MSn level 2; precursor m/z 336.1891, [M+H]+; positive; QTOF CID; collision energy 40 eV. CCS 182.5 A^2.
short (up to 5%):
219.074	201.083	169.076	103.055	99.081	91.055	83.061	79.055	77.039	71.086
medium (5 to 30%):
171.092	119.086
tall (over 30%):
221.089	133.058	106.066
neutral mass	335.1809
fragments	221.089 C12H11F2N2+, 133.058 C5H7F2N2+, 83.061 C4H7N2+
formula	C18H23F2N3O
smiles	CC(C)(C)CC(=O)NC(Cc1nccn1C(F)F)c1ccccc1
